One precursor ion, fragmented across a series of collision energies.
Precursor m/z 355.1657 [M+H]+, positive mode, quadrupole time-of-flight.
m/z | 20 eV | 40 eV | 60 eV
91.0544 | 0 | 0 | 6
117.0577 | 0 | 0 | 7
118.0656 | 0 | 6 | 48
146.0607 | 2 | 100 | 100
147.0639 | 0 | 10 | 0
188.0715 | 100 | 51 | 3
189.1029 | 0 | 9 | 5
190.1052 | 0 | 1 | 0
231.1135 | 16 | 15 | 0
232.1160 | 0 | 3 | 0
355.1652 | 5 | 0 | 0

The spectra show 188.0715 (C11H10NO2+) as the strongest signal at low energy, with 146.0607 (C9H8NO+) taking its place at high energy.
{"formula": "C20H22N2O4", "smiles": "COc1ccccc1OCCNC(=O)c1ccc2c(c1)CCN2C(C)=O", "name": "1-acetyl-N-[2-(2-methoxyphenoxy)ethyl]-2,3-dihydro-1H-indole-5-carboxamide"}
